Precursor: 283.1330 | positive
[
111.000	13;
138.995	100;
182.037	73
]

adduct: [M+H]+
neutral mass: 282.1247
candidate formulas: C11H24ClN2O2P (-2.4 ppm), C10H22N2O5S (+2.8 ppm), C13H19ClN4O (+3.5 ppm), C12H20F2O5 (-7.6 ppm), C14H14N6O (+10.0 ppm); 26 CHNOPSFCl formulas within 10 ppm
formula: C13H19ClN4O
groups: amide; guanidine; benzene ring; aryl chloride
name: N-[2-({amino[(propan-2-yl)amino]methylidene}amino)ethyl]-4-chlorobenzamide
smiles: CC(C)NC(N)=NCCNC(=O)c1ccc(Cl)cc1
instrument: Bruker timsTOF Pro 2
collision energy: 40 eV
ccs: 171.4
